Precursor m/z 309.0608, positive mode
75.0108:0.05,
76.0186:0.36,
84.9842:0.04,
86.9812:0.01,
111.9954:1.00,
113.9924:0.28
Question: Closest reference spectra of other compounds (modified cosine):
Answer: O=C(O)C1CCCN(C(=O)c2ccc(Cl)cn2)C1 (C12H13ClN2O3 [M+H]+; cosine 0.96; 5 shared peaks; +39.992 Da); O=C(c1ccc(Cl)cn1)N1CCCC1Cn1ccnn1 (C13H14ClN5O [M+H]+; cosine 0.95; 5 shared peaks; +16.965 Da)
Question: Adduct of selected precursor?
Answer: [M+H]+
Question: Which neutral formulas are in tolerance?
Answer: C9H9N8O3P (0.0 ppm), C15H11ClF2N2O (+2.4 ppm), C15H8N4O4 (-3.3 ppm); 74 CHNOPSFCl formulas within 10 ppm
Question: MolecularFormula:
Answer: C15H11ClF2N2O
Question: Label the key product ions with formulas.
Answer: 111.9954 C5H3ClN+, 76.0186 C5H2N+, 75.0108 C5HN+
Question: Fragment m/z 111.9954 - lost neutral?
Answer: C10H9F2NO
Question: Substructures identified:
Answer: amide; benzene ring; pyridine; aryl fluoride; aryl chloride
Question: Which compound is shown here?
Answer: 1-(5-chloropyridine-2-carbonyl)-5,7-difluoro-1,2,3,4-tetrahydroquinoline
Question: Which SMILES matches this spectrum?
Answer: O=C(c1ccc(Cl)cn1)N1CCCc2c(F)cc(F)cc21
Question: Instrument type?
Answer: Bruker timsTOF Pro 2
Question: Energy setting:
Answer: 60 eV
Question: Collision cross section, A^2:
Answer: 165.0
